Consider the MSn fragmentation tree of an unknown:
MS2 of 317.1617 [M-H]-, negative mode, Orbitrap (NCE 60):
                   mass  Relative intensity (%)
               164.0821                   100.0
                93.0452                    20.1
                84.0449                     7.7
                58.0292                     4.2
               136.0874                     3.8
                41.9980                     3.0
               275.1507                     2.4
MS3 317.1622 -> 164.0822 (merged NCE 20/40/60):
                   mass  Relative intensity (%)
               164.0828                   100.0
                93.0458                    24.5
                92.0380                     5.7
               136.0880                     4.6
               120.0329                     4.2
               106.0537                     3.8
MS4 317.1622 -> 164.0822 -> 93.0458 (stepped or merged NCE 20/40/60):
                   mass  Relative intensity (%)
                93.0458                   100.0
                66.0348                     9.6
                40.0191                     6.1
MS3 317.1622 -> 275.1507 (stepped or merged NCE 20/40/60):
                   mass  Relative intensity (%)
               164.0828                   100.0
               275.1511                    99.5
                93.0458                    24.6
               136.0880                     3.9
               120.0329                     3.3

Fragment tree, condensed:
C16H21N4O3- -(C8H11NO2)-> C8H10N3O- -(C3H5NO)-> C5H5N2-
C16H21N4O3- -(C2H2O)-> C14H19N4O2-
Neutral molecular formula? C16H22N4O3
Report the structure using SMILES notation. C1C(C(=O)Nc2cc(C(=O)N(C)C)ccn2)CCCN1C(C)=O
